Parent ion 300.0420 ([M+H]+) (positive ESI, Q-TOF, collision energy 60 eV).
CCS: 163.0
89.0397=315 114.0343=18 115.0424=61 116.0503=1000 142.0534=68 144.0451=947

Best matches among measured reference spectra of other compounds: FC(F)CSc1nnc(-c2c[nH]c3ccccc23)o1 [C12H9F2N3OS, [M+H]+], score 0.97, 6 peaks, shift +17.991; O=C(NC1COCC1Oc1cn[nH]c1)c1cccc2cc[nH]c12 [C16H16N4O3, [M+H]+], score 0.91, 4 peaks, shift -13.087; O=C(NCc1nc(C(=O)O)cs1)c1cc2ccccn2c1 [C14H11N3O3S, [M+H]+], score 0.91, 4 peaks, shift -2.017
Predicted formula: C12H8F3N3OS
SMILES: FC(F)(F)CSc1nnc(-c2c[nH]c3ccccc23)o1
Which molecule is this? 3-{5-[(2,2,2-trifluoroethyl)sulfanyl]-1,3,4-oxadiazol-2-yl}-1H-indole
